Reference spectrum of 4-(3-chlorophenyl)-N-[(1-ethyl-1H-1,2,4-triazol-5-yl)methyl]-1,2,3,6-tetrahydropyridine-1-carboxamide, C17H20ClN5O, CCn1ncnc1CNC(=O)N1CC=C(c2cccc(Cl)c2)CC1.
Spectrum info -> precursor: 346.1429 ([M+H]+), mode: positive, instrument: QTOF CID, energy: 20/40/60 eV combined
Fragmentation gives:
S [over 30%]: 110.072 153.078 194.074 | M [5 to 30%]: 82.041 141.071 142.079 | W [up to 5%]: 115.056 177.048
Ion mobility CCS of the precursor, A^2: 191.9
